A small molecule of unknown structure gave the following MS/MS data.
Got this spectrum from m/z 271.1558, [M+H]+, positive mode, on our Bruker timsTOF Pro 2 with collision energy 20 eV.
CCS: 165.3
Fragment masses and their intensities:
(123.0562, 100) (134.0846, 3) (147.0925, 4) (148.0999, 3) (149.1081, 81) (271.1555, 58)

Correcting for [M+H]+, the parent compound comes out at 271.1558 - 1.0073 = 270.1485 Da.
Neutral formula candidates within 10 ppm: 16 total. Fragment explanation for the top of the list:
C7H20ClFN8 +0.6 ppm, 100%
C15H18N4O +1.7 ppm, 100%
C12H19FN4O2 -2.5 ppm, 100%
Candidate C15H18N4O preferred (+1.7 ppm, RDBE 9); candidates such as C7H20ClFN8 achieve the same coverage only with more heteroatom kinds.
Key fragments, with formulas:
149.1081 C9H13N2+, loss of C6H6N2O
148.0999 C9H12N2+, loss of C6H7N2O
147.0925 C9H11N2+, loss of C6H8N2O
123.0562 C6H7N2O+, loss of C9H12N2
Candidate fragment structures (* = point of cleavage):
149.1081 *N1CCN(C)c2ccccc21
148.0999 *N1CCN(C)c2ccccc21
147.0925 *N1CCN(C)c2ccccc21
123.0562 *C(=O)c1c[nH]c(CC)n1
The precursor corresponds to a C15H18N4O species with structure CCc1nc(C(=O)N2CCN(C)c3ccccc32)c[nH]1.
